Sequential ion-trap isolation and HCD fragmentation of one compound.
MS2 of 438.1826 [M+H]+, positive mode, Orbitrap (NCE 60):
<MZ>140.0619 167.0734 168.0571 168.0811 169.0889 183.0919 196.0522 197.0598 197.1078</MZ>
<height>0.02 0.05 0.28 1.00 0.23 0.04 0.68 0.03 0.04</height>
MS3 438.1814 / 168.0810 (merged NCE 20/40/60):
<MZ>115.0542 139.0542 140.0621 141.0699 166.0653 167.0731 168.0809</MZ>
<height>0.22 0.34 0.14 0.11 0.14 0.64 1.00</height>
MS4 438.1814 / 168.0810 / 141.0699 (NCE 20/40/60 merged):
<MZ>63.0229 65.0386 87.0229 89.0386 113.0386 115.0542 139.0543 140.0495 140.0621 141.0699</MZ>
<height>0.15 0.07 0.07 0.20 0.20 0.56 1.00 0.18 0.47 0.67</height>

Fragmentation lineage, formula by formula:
C27H24N3O3+, minus C15H14N2O3 gives C12H10N+, minus CHN gives C11H9+
Question: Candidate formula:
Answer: C27H23N3O3
Question: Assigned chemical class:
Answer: Biphenyls and derivatives
Question: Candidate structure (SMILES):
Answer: CN(Cc1cccc(-c2ccncc2)c1)C(=O)Oc1ccc(-c2ccc(C(N)=O)cc2)cc1
